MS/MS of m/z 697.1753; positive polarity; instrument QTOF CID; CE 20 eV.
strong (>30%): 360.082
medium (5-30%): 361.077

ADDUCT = [2M+Na]+
FORMULA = C15H19N3O2S2
RDBE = 8
